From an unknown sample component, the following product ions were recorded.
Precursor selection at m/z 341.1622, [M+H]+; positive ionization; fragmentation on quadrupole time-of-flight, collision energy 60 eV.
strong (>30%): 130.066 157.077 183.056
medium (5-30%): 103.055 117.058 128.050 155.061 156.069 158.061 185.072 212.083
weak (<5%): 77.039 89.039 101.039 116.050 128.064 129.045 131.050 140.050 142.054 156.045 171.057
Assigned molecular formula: C18H20N4O3. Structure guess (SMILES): COCC1CCN1C(=O)CN1Cc2c(cnn2-c2ccccc2)C1=O.
